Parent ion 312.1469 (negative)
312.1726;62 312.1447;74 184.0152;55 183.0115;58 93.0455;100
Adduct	[M-H]-
Candidate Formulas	C16H19N5O2 (+1.0 ppm), C10H25Cl2N7 (-2.1 ppm), C16H27NOS2 (+2.5 ppm), C13H20FN5O3 (-2.7 ppm), C14H24N3O3P (-4.3 ppm); 12 CHNOPSFCl formulas within 5 ppm
Formula	C16H19N5O2
Fragments	93.0455 C5H5N2-
Smiles	n1ncc(C(=O)NCc2cccc(N3CCOCC3)n2)cc1C
Instrument	Orbitrap ID-X, MSn scans merged into one pseudo-MS2
Collision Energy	merged NCE 20/40/45/60
